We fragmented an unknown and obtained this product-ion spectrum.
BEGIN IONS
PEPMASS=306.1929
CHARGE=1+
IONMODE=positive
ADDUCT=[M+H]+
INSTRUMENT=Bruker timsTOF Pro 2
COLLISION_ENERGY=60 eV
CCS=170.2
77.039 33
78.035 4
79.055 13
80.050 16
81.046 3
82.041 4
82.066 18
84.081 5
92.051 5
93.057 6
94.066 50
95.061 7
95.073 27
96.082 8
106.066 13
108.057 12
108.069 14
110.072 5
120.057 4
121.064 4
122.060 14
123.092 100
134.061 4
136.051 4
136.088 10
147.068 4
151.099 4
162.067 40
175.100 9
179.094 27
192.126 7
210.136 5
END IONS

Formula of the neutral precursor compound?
C15H23N5O2
Candidate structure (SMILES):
C1(c2n[nH]c(C(=O)NC)n2)CCN(C(=O)CC2CC2C)CC1
